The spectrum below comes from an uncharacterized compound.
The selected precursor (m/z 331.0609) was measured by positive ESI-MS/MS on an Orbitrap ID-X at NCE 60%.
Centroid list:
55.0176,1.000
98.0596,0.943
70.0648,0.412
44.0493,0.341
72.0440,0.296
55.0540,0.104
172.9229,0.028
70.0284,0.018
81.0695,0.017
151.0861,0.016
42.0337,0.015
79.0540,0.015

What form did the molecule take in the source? [M+H]+. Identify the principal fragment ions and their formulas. 98.0596 C5H8NO+, 70.0648 C4H8N+, 55.0176 C3H3O+. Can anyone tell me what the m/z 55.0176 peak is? C3H3O+. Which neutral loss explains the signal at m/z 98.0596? C9H9Cl2NO2. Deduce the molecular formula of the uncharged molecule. C14H16Cl2N2O3. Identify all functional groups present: amide, lactam, benzene ring, aryl chloride. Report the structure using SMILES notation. O=C1CCCC(C(=O)NCCOc2cccc(Cl)c2Cl)N1.
